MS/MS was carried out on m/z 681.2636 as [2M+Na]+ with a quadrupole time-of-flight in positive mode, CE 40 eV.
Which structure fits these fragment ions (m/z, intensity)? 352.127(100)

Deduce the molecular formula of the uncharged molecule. C17H19N3O4. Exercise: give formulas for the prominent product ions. 352.127 C17H19N3NaO4+.
